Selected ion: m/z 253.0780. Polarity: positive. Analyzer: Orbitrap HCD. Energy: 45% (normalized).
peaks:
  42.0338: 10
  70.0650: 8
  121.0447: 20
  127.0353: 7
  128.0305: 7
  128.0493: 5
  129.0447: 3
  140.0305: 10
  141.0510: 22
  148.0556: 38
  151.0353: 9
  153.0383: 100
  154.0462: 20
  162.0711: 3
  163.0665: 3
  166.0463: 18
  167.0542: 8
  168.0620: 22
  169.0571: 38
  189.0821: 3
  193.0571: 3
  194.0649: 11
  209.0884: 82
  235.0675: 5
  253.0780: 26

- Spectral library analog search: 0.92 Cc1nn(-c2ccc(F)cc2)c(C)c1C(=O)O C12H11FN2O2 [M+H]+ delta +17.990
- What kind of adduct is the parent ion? [M+H]+
- Deduce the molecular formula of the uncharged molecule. C12H10F2N2O2
- What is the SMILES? Cc1nn(-c2ccc(F)cc2F)c(C)c1C(=O)O
